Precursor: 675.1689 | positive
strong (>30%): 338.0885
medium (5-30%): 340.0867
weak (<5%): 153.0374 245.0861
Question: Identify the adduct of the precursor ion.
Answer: [2M+H]+
Question: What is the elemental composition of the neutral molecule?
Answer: C16H19NO3S2
Question: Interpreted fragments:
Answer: 338.0885 C16H20NO3S2+
Question: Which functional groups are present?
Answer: sulfone; aniline nitrogen; benzene ring
Question: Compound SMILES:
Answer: c1(CNc2ccccc2S(=O)(=O)CC)ccc(S(C)=O)cc1
Question: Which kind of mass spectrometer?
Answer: Bruker timsTOF Pro 2
Question: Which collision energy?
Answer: 20 eV
Question: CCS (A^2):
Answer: 237.8
